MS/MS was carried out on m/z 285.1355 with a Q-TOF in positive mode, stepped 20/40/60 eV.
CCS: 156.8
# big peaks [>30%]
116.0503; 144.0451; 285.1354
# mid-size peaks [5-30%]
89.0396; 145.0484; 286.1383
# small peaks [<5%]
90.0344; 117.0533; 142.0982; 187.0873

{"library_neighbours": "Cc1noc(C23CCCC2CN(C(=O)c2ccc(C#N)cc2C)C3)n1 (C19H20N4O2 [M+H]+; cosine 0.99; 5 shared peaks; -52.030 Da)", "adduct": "[M+H]+", "neutral_mass": "284.1273", "candidate_formulas": "C15H16N4O2 (+3.2 ppm), C7H21ClN8S (-5.7 ppm), C14H20O6 (+7.9 ppm), C12H26ClO3P (-9.1 ppm), C13H26Cl2O2 (-9.7 ppm); 26 CHNOPSFCl formulas within 10 ppm", "formula": "C15H16N4O2", "rdbe": "10", "smiles": "N#CCc1ccccc1C(=O)N1CCN2C(=O)NCC2C1"}
